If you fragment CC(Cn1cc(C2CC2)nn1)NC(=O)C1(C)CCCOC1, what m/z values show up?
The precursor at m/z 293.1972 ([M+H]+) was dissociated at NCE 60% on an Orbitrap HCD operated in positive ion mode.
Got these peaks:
43.0177,64 = C2H3O+|44.0493,118 = C2H6N+|57.0332,336 = C3H5O+|59.0489,52 = C3H7O+|96.0804,240 = C6H10N+|99.0800,1000 = C6H11O+|126.0909,199 = C7H12NO+|184.1328,107 = C10H18NO2+.
